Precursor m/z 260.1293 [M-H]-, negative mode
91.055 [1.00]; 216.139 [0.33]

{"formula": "C15H19NO3", "smiles": "C1CCCC(NC(=O)c2ccccc2C)(C(=O)O)C1", "instrument": "Orbitrap ID-X", "collision_energy": "NCE 45"}
